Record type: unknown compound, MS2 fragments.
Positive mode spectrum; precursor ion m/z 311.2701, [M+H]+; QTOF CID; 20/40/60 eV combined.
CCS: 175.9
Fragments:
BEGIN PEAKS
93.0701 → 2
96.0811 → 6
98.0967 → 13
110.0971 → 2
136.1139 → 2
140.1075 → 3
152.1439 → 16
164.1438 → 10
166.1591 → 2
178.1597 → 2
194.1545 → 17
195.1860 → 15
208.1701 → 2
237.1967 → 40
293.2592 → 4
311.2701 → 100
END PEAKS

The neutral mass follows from [M+H]+ as 311.2701 - 1.0073 = 310.2628 Da.
Searched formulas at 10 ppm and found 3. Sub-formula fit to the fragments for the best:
C18H34N2O2 +2.6 ppm, 98%
C11H31FN8O +7.5 ppm, 47%
C13H32F2N6 -9.1 ppm, 0%
A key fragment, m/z 195.1860, matches C12H23N2+ derived from C18H34N2O2 and has no counterpart in C11H31FN8O.
C18H34N2O2 is favoured by the fragmentation data (+2.6 ppm; RDBE 3).
Fragment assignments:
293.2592 C18H33N2O+, loss of water (H2O)
237.1967 C14H25N2O+, loss of C4H10O
195.1860 C12H23N2+, loss of C6H12O2
194.1545 C12H20NO+, loss of C6H15NO
164.1438 C11H18N+, loss of C7H17NO2
152.1439 C10H18N+, loss of C8H17NO2
98.0967 C6H12N+, loss of C12H23NO2
96.0811 C6H10N+, loss of C12H25NO2
Fragment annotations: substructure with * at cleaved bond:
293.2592 *C(C)(C)CCN1CCC(C2CCCCCN2C(C)=O)CC1
237.1967 *CN1CCC(C2CCCCCN2C(C)=O)CC1
195.1860 *CN1CCC(C2CCCCCN2*)CC1
152.1439 *C1CCN(CCC(*)(C)C)CC1
Spectrum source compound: CC(=O)N1CCCCCC1C1CCN(CCC(C)(C)O)CC1, C18H34N2O2.
